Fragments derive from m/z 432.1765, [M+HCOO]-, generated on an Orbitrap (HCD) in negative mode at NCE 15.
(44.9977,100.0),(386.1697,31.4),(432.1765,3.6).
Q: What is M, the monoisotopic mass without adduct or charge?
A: 387.1770
Q: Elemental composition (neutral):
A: C18H24F3N3O3
Q: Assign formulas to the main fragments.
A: 386.1697 C18H23F3N3O3-
Q: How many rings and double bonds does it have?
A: 7
Q: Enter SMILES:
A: O=C(NC1CCN(C(=O)c2ccoc2)CC1)C1CCCN(CC(F)(F)F)C1
